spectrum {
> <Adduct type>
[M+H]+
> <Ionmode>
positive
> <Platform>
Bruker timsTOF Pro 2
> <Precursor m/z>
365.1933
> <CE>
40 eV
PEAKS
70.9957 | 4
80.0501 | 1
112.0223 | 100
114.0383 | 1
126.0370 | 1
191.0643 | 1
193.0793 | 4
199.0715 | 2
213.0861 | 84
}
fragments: 213.0861 C10H14FN2S+, 193.0793 C10H13N2S+, 112.0223 C5H6NS+
formula: C17H25FN6S
rdbe: 8
smiles: Cc1nc(CN2CC(F)CC2CN(C)Cc2nc(C3CC3)n[nH]2)cs1
